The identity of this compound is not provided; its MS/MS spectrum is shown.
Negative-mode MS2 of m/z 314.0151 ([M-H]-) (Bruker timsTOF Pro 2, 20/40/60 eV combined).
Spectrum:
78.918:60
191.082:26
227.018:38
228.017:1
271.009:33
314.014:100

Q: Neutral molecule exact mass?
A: 315.0219
Q: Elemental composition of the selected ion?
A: C11H13BrN3O3-
Q: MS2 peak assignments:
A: 78.918 Br-
Q: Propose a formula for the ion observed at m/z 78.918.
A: Br-
Q: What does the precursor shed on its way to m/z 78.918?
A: C11H13N3O3
Q: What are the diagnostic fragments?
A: 78.918 = bromide
Q: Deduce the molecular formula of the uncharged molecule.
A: C11H14BrN3O3
Q: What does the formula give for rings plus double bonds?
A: 6
Q: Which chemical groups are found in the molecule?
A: amide; pyrimidine; aryl bromide
Q: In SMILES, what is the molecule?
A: CC1CC1CNC(=O)Cn1cc(Br)c(=O)[nH]c1=O
